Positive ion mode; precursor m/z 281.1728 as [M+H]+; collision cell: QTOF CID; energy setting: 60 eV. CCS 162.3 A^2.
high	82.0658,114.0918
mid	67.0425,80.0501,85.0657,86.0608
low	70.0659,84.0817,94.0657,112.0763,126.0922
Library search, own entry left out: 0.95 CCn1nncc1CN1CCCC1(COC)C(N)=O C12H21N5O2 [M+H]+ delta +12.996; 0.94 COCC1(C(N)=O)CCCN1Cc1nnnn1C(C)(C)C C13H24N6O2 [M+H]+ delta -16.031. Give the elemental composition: C12H20N6O2. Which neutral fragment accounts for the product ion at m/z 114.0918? C6H9N5O. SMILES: COCC1(C(N)=O)CCCN1Cc1nnnn1C1CC1.
